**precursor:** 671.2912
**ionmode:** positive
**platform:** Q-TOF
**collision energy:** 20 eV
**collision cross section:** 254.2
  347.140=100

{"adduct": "[2M+Na]+", "formula": "C16H24N2O3S", "fragments": "347.140 C16H24N2NaO3S+"}
